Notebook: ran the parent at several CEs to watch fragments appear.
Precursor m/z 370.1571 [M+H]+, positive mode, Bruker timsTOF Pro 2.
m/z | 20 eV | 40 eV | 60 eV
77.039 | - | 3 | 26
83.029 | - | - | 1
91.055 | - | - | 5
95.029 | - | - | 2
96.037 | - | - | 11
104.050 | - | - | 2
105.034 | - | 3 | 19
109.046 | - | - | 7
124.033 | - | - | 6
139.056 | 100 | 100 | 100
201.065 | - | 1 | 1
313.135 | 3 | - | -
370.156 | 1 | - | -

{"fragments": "139.056 C8H8FO+, 105.034 C7H5O+, 96.037 C6H5F+, 77.039 C6H5+", "formula": "C20H20FN3O3", "smiles": "N(C)(Cc1ccc(OC)c(F)c1)C(=O)c1nn(-c2ccccc2)cc1OC"}
